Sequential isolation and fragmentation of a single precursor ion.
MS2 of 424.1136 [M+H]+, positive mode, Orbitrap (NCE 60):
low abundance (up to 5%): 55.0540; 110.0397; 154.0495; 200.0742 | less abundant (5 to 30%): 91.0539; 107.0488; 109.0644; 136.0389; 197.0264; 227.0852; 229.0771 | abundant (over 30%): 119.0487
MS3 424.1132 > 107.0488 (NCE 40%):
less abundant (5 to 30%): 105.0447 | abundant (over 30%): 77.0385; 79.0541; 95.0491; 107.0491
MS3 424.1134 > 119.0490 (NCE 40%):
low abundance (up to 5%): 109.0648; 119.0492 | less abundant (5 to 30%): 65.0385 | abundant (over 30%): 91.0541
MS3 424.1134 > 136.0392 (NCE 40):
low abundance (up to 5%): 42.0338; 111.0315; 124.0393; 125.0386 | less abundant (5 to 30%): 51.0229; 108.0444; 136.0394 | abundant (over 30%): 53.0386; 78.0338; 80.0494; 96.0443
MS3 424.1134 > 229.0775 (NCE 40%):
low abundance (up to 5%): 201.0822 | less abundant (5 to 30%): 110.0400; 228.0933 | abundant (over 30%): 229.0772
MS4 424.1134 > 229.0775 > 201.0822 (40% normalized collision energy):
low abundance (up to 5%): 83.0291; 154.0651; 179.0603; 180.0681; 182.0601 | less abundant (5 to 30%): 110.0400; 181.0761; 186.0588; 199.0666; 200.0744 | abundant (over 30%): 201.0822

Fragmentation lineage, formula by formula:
C22H19FN3O3S+ -(C14H12FN3O2S)-> C8H7O+
Which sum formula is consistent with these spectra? C22H18FN3O3S
Deduced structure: Cc1ccc(S(C)(=O)=O)cc1C(=O)Nc1ccc(-c2nc3c(F)cccc3[nH]2)cc1
Substance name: N-[4-(4-fluoro-1H-1,3-benzodiazol-2-yl)phenyl]-5-methanesulfonyl-2-methylbenzamide
